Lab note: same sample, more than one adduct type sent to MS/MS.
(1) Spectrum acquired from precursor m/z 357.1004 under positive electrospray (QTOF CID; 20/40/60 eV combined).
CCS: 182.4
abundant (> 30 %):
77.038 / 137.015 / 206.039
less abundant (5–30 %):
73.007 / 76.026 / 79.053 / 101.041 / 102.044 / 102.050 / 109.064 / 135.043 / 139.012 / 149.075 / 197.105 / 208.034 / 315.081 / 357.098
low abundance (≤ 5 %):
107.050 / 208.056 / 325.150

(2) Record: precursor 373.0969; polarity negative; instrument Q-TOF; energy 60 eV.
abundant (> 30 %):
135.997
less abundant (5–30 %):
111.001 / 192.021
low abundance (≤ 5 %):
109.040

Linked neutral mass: 374.1037 from 357.1004 as [M+H-H2O]+; 374.1042 from 373.0969 as [M-H]-
1. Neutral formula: C19H19ClN2O4
2. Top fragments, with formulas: from the [M+H-H2O]+ precursor, 208.056 C11H11ClNO+; 206.039 C11H9ClNO+; 107.050 C7H7O+; 77.038 C6H5+; 73.007 C6H+
3. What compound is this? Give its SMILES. Cc1nc(CNC(=O)C2CC3(C2)CC3C(=O)O)oc1-c1ccc(Cl)cc1
